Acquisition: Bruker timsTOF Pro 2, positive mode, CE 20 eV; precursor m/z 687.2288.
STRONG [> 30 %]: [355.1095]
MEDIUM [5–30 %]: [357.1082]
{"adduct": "[2M+Na]+", "formula": "C17H20N2O3S", "precursor_ion": "C34H40N4NaO6S2+"}
